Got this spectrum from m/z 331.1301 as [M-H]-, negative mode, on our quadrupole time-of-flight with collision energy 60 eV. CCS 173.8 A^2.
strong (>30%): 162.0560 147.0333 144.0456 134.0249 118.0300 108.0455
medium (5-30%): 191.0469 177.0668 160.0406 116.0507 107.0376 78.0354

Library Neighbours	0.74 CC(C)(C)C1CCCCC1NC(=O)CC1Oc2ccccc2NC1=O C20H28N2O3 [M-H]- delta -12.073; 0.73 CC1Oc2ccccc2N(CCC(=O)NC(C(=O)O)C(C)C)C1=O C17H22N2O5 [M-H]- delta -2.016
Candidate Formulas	C17H20N2O5 (+0.5 ppm), C9H24N4O7S (+2.4 ppm), C13H27F2O3PS (-3.9 ppm), C13H24N4O2S2 (+10.0 ppm); 63 CHNOPSFCl formulas within 10 ppm
Formula	C17H20N2O5
Precursor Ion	C17H19N2O5-
Groups	carboxylic acid, amide, lactam, benzene ring, piperidine
Smiles	CC1Oc2c(cccc2C(=O)N2CCCC(C)(C(=O)O)C2)NC1=O
